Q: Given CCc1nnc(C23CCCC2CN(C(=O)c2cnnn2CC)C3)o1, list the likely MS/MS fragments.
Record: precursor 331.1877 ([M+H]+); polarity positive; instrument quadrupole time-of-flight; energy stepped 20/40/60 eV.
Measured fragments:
LARGE, > 30 %: 331.188 [C16H23N6O2+]. MEDIUM, 5–30 %: 108.081 [C7H10N+] / 110.097 [C7H12N+] / 165.104 [C9H13N2O+] / 179.119 [C10H15N2O+] / 208.145 [C11H18N3O+] / 234.125 [C12H16N3O2+] / 303.183. SMALL, ≤ 5 %: 77.039 / 79.055 [C6H7+] / 81.070 [C6H9+] / 93.070 [C7H9+] / 97.041 [C4H5N2O+] / 164.117 [C9H14N3+] / 177.103 [C10H13N2O+] / 192.114 [C10H14N3O+] / 206.130 [C11H16N3O+] / 275.152.
